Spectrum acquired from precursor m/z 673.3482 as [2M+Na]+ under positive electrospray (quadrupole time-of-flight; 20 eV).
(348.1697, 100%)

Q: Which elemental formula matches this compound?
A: C19H23N3O2
